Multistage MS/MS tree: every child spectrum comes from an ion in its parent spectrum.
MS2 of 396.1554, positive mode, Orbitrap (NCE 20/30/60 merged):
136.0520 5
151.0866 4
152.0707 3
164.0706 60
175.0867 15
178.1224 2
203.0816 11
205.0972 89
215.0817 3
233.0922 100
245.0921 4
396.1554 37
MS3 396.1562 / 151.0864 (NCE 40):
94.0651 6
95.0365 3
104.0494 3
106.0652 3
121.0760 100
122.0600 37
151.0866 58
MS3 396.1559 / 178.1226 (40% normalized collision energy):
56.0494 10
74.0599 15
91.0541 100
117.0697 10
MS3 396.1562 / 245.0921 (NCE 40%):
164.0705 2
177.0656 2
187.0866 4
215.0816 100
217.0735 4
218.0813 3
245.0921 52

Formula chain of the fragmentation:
C21H22N3O5+, minus C13H11NO4 gives C8H11N2O+
C21H22N3O5+, minus C8H9NO2 gives C13H13N2O3+
Note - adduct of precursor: [M+H]+
Q: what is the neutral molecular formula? C21H21N3O5
Common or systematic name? 1-(2,3-dihydro-1,4-benzodioxin-6-yl)-5-oxo-N-{5H,7H,8H-pyrano[4,3-b]pyridin-3-yl}pyrrolidine-3-carboxamide
Q: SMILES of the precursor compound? O=C(Nc1cnc2c(c1)COCC2)C1CC(=O)N(c2ccc3c(c2)OCCO3)C1
